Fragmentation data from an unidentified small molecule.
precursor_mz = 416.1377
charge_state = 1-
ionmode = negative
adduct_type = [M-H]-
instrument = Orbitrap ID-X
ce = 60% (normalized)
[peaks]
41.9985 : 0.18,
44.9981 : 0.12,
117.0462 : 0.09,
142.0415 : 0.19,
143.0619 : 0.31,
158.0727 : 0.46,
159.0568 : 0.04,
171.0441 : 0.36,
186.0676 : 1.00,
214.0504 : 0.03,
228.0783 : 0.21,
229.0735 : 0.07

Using [M-H]-, the arithmetic 416.1377 + 1.0073 gives 417.1450 Da for M.
Q: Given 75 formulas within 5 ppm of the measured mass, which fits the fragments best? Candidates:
C19H20FN5O5 +0.3 ppm, 100%
C16H21F2N5O6 -2.4 ppm, 100%
C22H19N5O4 +3.1 ppm, 100%
Tied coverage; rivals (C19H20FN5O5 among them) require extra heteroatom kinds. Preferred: C22H19N5O4, +3.1 ppm, RDBE 16.
Main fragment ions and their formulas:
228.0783 C12H10N3O2-, loss of C10H8N2O2
186.0676 C10H8N3O-, loss of C12H10N2O3
158.0727 C9H8N3-, loss of C13H10N2O4
143.0619 C9H7N2-, loss of C13H11N3O4
142.0415 C8H4N3-, loss of C14H14N2O4
117.0462 C7H5N2-, loss of C15H13N3O4
41.9985 CNO-, loss of C21H18N4O3; cyanate
Suggested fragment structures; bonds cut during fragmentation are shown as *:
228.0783 *c1noc(CN2CCc3ccccc3C2=O)n1
Taken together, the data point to CC1(c2cccc(-c3noc(CN4CCc5ccccc5C4=O)n3)c2)NC(=O)NC1=O (C22H19N5O4).
